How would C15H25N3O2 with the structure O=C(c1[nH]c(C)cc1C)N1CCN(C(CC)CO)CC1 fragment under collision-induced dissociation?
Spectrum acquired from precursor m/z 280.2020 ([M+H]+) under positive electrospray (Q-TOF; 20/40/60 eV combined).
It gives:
m/z,Int.,annotation
87.0918,19,C4H11N2+
94.0652,6,C6H8N+
122.0605,32,C7H8NO+
141.1391,4,C8H17N2+
159.1500,100,C8H19N2O+
280.2024,4,C15H26N3O2+
